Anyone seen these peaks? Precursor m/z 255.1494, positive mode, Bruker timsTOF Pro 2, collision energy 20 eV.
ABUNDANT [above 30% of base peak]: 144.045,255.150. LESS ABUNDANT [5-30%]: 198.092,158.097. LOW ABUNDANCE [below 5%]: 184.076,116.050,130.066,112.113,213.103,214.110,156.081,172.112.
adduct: [M+H]+
formula: C16H18N2O
smiles: C1CC1N(CC1CC1)C(=O)c1cccc2cc[nH]c12
